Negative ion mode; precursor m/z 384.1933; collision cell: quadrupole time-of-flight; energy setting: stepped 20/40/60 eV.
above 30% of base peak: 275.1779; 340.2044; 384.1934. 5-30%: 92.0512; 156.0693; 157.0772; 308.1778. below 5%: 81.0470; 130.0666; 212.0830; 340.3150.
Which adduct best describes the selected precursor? [M-H]-
Candidate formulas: C21H27N3O4 (+1.1 ppm), C11H25F2N9O4 (+2.1 ppm), C17H31F3NO3P (+3.1 ppm), C15H36N3O2PS2 (+5.0 ppm), C17H29FN5O2P (-9.6 ppm); 62 CHNOPSFCl formulas within 10 ppm
Top-ranked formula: C21H27N3O4
Annotate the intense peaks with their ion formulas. 340.2044 C20H26N3O2-; 308.1778 C19H22N3O-; 212.0830 C12H10N3O-; 157.0772 C10H9N2-; 156.0693 C10H8N2-; 92.0512 C6H6N-
Losses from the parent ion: CO2 (carbon dioxide) to 340.2044
Detected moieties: carboxylic acid; amide; methoxy; benzene ring; pyrazole
Structural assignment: COCCC1(CNC(=O)c2ccc(-n3ncc(C(=O)O)c3C)cc2)CCCC1
